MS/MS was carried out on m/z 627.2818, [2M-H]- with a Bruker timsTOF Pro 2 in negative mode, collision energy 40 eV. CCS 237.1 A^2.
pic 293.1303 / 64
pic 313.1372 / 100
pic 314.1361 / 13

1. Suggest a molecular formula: C15H20F2N2O3
2. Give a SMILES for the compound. CC(C)Cc1cc(C(=O)N2CC(F)(F)CC2CO)cc(O)n1
